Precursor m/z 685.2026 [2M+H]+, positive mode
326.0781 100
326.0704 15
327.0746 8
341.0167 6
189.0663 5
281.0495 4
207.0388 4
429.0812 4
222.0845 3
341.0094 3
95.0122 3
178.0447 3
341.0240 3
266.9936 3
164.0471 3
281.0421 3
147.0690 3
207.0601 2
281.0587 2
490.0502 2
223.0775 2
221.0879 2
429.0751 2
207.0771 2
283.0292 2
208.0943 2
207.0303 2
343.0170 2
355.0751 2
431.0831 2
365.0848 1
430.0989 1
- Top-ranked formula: C16H14N4O5
- Note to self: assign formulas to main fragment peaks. 207.0388 C9H7N2O4+, 189.0663 C10H9N2O2+
- Calc. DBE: 12
- Best-matching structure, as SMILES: NC(=O)c1ccc(OCC(=O)NCc2noc(-c3ccco3)n2)cc1
- Instrument: Bruker timsTOF Pro 2
- CE: 40 eV
- Collision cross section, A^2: 241.2
